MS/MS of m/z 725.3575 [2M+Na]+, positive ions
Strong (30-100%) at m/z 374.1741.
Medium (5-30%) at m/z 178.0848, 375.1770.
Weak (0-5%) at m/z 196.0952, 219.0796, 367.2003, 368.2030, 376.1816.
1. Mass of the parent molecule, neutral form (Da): 351.1846
2. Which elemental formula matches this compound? C19H26FNO4
3. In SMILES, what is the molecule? c1cccc(CCC(C)C(=O)N(CCC(=O)O)C2CCOCC2)c1F
4. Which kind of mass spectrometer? Bruker timsTOF Pro 2
5. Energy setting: 20/40/60 eV combined
6. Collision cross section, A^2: 265.0
